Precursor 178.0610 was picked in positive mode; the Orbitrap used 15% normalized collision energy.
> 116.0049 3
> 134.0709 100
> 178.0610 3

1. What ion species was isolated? [M+H]+
2. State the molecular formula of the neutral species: C8H7N3O2
3. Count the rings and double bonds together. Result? 7
4. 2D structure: Cc1cn2ccnc(C(=O)O)c2n1
5. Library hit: 2-methylimidazo[1,2-a]pyrazine-8-carboxylic acid
